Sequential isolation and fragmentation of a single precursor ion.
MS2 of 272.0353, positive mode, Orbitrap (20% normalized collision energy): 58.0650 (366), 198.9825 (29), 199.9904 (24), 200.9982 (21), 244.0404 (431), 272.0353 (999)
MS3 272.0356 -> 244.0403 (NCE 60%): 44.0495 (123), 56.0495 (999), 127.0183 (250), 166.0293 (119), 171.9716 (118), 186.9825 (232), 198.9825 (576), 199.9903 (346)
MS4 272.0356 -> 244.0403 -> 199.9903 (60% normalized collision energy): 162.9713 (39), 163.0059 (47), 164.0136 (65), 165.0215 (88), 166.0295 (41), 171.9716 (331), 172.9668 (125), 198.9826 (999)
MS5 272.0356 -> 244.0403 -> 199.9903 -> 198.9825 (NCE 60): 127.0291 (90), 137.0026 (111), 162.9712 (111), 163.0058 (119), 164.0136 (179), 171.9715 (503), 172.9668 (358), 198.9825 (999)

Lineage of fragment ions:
C11H12Cl2N3O+ -(CO)-> C10H12Cl2N3+ -(C2H6N)-> C8H6Cl2N2+ -(H)-> C8H5Cl2N2+
Question: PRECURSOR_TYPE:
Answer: [M+H]+
Question: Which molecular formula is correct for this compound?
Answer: C11H11Cl2N3O
Question: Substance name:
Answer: (Rac)-WAY-161503
Question: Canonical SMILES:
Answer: O=C1Nc2cc(Cl)c(Cl)cc2N2CCNCC12
